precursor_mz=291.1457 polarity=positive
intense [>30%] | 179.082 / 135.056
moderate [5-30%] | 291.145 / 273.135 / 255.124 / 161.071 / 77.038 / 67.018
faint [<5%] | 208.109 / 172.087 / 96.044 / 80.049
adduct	[M+H]+
formula	C14H18N4O3
precursor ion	C14H19N4O3+
groups	amide; pyrazole
name	rac-(5R,7S)-5,7-dimethyl-N-[(5-methyl-1,2-oxazol-3-yl)methyl]-1H,4H,5H,7H-pyrano[3,4-c]pyrazole-3-carboxamide
smiles	[nH]1nc(C(=O)NCc2cc(C)on2)c2c1C(C)OC(C)C2
instrument	Bruker timsTOF Pro 2
collision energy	stepped 20/40/60 eV
ccs	168.3
